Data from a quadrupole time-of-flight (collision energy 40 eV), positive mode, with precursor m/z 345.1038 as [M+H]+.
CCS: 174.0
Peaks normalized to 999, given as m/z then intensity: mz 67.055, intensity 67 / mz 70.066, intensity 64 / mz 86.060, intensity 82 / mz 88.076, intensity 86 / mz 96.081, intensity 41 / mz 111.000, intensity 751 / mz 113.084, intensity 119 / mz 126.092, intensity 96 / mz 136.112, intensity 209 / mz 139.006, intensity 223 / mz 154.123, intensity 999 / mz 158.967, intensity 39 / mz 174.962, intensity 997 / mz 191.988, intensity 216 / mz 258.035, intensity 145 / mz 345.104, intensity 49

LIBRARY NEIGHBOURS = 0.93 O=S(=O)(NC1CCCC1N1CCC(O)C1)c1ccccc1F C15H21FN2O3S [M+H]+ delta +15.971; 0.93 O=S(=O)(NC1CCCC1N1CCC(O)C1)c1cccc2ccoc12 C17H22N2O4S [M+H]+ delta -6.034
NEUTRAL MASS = 344.0961
CANDIDATE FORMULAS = C15H21ClN2O3S (+1.1 ppm), C11H23Cl2N4O2P (+8.6 ppm), C10H17N8O2PS (+9.4 ppm); 92 CHNOPSFCl formulas within 10 ppm
FORMULA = C15H21ClN2O3S
FRAGMENTS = 191.988 C6H7ClNO2S+, 174.962 C6H4ClO2S+, 154.123 C9H16NO+, 136.112 C9H14N+, 111.000 C6H4Cl+
DIAGNOSTIC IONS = 70.066 = pyrrolinium (proline/pyrrolidine immonium)
GROUPS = alcohol, tertiary amine, sulfonamide, benzene ring, pyrrolidine, aryl chloride
SMILES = O=S(=O)(NC1CCCC1N1CCC(O)C1)c1ccccc1Cl
